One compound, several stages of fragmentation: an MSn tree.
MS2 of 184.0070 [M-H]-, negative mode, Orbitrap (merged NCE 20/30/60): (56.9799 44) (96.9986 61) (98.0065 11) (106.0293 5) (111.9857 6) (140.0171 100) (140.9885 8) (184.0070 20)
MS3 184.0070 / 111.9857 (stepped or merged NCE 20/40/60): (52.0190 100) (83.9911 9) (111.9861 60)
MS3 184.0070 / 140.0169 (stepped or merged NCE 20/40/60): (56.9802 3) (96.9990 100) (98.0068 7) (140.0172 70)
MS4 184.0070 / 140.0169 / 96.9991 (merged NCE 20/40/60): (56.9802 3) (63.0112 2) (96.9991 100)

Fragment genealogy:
C7H6NO3S-, minus C3H4O2 gives C4H2NOS-
C7H6NO3S-, minus CO2 gives C6H6NOS-, minus C2H3O gives C4H3NS-
{"formula": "C7H7NO3S", "class": "N-arylamides", "smiles": "CC(=O)Nc1ccc(C(=O)O)s1"}
